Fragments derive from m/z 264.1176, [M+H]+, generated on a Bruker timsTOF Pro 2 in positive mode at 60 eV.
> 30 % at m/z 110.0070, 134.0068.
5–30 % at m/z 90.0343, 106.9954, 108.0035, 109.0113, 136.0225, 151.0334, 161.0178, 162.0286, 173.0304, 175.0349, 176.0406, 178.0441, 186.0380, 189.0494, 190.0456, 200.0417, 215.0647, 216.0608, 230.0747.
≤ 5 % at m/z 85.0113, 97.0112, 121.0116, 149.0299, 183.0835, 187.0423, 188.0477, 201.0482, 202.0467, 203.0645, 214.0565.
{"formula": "C13H17N3OS", "name": "2-methyl-1-{[6-(thiophen-2-yl)pyrimidin-4-yl]amino}butan-2-ol", "smiles": "CCC(C)(O)CNc1cc(-c2cccs2)ncn1"}
